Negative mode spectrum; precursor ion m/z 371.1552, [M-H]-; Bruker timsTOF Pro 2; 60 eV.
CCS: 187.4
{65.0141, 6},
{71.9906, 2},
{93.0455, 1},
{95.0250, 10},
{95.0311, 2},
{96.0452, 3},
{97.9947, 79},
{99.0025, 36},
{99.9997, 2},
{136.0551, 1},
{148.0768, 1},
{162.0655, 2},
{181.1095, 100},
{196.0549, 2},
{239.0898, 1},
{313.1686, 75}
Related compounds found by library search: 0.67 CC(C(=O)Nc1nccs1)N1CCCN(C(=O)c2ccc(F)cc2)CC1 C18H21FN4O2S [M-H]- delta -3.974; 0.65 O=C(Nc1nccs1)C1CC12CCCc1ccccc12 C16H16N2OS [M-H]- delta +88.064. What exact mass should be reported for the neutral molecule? 372.1620. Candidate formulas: C14H27F3N4S2 (-1.2 ppm), C19H24N4O2S (+1.3 ppm), C16H22F2N4O4 (+4.2 ppm), C16H30F2O3S2 (+5.5 ppm), C16H25ClF4N2O (+8.9 ppm); 83 CHNOPSFCl formulas within 10 ppm. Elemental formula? C19H24N4O2S. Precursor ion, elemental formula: C19H23N4O2S-. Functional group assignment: amide, tertiary amine, benzene ring, piperazine, thiazole. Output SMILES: CC(C(=O)Nc1nccs1)N1CCN(C(=O)CCc2ccccc2)CC1.
